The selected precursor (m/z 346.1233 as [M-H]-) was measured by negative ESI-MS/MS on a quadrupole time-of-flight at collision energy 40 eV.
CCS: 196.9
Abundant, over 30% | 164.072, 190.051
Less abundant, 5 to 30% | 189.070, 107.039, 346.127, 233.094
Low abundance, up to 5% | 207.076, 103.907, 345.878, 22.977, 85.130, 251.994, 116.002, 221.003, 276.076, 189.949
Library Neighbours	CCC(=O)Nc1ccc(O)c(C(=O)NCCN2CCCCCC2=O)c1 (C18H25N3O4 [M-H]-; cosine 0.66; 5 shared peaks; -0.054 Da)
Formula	C17H21N3O3S
Smiles	CCC(=O)Nc1ccc(O)c(C(=O)NC(C)c2sc(C)nc2C)c1
